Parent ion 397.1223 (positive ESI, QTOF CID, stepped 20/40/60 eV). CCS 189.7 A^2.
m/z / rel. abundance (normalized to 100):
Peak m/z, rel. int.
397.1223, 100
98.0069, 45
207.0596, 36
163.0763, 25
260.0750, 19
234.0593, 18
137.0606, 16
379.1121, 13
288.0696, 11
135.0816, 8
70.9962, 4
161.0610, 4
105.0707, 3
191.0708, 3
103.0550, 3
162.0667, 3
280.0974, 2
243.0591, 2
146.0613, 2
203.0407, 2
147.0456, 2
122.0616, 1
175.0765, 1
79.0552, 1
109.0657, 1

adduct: [M+H]+
candidate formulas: C16H23F2O7P (+0.2 ppm), C19H14F2N6O2 (+1.0 ppm), C12H22FN6O4PS (+1.3 ppm), C21H20N2O4S (+1.6 ppm), C10H20ClF3N6O5 (+3.6 ppm); 183 CHNOPSFCl formulas within 10 ppm
formula: C21H20N2O4S
smiles: c1cc(NC(=O)C2COc3cc(OC)ccc3C2)cc(OCc2cscn2)c1
